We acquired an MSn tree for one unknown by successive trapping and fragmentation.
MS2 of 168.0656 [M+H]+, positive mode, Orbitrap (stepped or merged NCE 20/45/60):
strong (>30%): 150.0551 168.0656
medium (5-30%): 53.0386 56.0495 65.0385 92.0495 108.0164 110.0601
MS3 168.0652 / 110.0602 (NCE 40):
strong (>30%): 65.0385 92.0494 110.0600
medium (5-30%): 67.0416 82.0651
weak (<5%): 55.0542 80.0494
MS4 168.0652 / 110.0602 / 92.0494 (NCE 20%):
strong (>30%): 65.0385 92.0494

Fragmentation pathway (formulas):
C8H10NO3+, minus C2H2O2 gives C6H8NO+, minus H2O gives C6H6N+
formula	C8H9NO3
smiles	Cc1ccc(C(=O)O)c(=O)n1C
